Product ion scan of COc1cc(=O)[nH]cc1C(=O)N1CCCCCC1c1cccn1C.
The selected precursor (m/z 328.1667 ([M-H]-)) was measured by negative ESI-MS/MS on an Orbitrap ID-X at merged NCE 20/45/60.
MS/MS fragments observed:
tall (> 30 %): 328.1666 [C18H22N3O3-]
medium (5–30 %): 137.0113 [C6H3NO3-] / 124.0398 [C6H6NO2-] / 109.0164 [C5H3NO2-] / 81.0215 [C4H3NO-] / 65.9979
short (≤ 5 %): 177.0304 [C8H5N2O3-]
